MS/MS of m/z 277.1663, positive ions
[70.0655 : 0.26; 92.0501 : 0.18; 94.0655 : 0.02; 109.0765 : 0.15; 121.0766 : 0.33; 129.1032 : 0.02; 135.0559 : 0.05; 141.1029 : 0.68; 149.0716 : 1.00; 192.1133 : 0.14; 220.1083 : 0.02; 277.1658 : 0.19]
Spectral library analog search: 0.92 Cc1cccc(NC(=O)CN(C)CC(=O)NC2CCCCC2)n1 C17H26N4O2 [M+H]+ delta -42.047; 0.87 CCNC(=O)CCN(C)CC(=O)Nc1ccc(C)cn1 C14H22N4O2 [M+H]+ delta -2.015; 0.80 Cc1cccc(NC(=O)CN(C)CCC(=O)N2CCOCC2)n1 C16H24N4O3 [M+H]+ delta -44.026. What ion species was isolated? [M+H]+. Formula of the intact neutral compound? C14H20N4O2. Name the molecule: 2-[methyl({[(6-methylpyridin-2-yl)carbamoyl]methyl})amino]-N-(prop-2-en-1-yl)acetamide. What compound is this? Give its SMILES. C(C=C)NC(=O)CN(C)CC(=O)Nc1cccc(C)n1. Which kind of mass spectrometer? Bruker timsTOF Pro 2. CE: stepped 20/40/60 eV. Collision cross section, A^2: 165.8.
